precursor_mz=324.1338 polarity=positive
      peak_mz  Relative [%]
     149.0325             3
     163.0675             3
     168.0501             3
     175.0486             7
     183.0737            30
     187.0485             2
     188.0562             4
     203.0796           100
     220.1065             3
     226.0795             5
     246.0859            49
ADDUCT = [M+H]+
CANDIDATE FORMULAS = C18H17N3O3 (-1.4 ppm), C13H17F4N3O2 (+2.6 ppm), C12H23Cl2N5O (-4.5 ppm), C12H22ClN3O5 (+5.3 ppm), C9H22N7O2PS (-8.7 ppm); 43 CHNOPSFCl formulas within 10 ppm
FORMULA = C13H17F4N3O2
PRECURSOR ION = C13H18F4N3O2+
FRAGMENTS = 203.0796 C9H10F3N2+
SMILES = O=C(OCCCF)N1CCC(c2ncc(C(F)(F)F)[nH]2)CC1
INSTRUMENT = Bruker timsTOF Pro 2
COLLISION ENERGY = 40 eV
CCS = 164.4
